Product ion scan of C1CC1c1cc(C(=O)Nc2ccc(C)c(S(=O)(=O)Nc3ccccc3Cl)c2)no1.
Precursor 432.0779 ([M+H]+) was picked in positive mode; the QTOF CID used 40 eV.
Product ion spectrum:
127.019(999);132.045(515);136.040(841);170.088(222);171.056(243);185.108(253);195.092(189);197.071(200);198.079(423);213.103(341);241.097(498).
